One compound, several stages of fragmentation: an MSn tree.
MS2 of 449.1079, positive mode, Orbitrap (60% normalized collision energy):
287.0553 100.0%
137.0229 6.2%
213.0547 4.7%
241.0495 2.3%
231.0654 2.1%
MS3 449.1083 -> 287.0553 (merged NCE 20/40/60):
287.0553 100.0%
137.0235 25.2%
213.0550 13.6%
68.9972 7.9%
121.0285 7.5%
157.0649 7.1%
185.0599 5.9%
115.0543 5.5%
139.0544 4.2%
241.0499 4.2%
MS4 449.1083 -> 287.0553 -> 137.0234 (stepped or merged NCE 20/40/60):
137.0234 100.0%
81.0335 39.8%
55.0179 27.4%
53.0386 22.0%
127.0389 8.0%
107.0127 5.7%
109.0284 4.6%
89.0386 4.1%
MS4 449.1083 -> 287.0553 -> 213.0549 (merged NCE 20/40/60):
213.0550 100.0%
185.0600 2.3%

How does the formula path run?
C21H21O11+ -(C6H10O5)-> C15H11O6+
Adduct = [M]+
Formula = C21H21O11+
Np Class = Shikimates and Phenylpropanoids / Flavonoids / Anthocyanidins
Smiles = OCC1OC(Oc2cc3c(O)cc(O)cc3[o+]c2-c2ccc(O)c(O)c2)C(O)C(O)C1O
Reported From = Vitis vinifera, Vaccinium myrtillus, Allium cepa, Punica granatum and 182 more
